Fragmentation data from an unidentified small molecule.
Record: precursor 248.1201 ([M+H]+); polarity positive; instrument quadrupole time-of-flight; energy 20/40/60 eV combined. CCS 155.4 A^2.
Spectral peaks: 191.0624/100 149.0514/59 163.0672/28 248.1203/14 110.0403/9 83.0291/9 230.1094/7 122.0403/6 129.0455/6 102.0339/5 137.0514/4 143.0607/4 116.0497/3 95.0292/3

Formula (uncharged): C13H14FN3O. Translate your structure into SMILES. O=C(CCc1nc2c(F)cccc2[nH]1)NC1CC1.
